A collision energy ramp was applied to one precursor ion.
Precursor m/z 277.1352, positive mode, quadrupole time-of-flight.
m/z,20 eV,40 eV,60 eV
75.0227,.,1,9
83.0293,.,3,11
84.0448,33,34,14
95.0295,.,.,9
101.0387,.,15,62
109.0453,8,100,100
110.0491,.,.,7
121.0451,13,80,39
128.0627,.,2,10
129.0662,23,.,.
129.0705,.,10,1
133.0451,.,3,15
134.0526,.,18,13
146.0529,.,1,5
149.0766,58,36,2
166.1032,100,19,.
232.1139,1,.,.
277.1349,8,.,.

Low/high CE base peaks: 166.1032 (C10H13FN+) / 109.0453 (C7H6F+).
What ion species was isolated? [M+H]+. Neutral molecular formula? C15H17FN2O2. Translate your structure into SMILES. O=C1CCC(C(=O)NCC2(c3ccc(F)cc3)CC2)N1. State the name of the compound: (2R)-N-{[1-(4-fluorophenyl)cyclopropyl]methyl}-5-oxopyrrolidine-2-carboxamide.
